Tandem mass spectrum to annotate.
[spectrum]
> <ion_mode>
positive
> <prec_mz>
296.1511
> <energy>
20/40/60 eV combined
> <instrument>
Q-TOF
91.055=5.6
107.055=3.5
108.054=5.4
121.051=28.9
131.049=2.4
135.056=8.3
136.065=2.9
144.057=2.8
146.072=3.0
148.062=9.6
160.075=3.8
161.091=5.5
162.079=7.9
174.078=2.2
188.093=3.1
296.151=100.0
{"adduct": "[M+H]+", "neutral_mass": "295.1433", "formula": "C16H17N5O", "groups": "methoxy; aniline nitrogen; benzene ring; pyrrolidine", "smiles": "COc1ccccc1C1CCCN1c1ccc2nncn2n1"}
